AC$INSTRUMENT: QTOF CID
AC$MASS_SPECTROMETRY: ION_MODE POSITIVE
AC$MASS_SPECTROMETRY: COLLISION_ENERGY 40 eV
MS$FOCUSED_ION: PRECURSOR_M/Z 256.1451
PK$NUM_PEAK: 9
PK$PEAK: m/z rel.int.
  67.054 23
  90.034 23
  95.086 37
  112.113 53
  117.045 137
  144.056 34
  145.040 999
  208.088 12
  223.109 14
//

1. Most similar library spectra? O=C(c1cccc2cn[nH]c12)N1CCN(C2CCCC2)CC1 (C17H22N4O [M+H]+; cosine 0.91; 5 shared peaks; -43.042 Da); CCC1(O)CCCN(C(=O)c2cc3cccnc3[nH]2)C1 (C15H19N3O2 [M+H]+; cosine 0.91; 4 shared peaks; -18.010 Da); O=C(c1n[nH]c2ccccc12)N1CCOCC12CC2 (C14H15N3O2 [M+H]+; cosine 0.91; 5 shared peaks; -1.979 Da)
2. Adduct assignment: [M+H]+
3. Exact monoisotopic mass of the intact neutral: 255.1372
4. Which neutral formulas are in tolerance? C7H19ClFN7 (+1.5 ppm), C15H17N3O (+2.6 ppm), C10H17F4N3 (+7.7 ppm); 11 CHNOPSFCl formulas within 10 ppm
5. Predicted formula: C15H17N3O
6. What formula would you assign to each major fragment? 145.040 C8H5N2O+, 144.056 C8H6N3+, 117.045 C7H5N2+, 112.113 C7H14N+, 95.086 C7H11+
7. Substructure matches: amide; pyridine
8. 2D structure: O=C(NCC1(C2CC2)CC1)c1c[nH]c2cccnc12
9. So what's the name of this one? N-({[1,1'-bi(cyclopropane)]-1-yl}methyl)-1H-pyrrolo[3,2-b]pyridine-3-carboxamide
